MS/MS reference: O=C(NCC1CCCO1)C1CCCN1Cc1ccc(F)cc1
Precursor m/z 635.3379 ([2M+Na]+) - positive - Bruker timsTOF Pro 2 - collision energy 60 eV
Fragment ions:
118.9905(6)
297.1258(6)
329.1639(100)
CCS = 242.3
